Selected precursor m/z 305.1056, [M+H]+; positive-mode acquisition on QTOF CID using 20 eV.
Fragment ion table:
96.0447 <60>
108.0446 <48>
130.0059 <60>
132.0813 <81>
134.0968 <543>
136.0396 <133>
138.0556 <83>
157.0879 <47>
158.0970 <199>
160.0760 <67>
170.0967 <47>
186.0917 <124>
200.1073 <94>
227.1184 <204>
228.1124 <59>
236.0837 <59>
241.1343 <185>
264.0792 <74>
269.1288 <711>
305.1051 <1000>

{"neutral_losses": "ClH (hydrogen chloride) to 269.1288", "formula": "C16H17ClN2O2", "smiles": "Cc1cccc2c1N(C(=O)CCc1c(C)noc1Cl)CC2"}
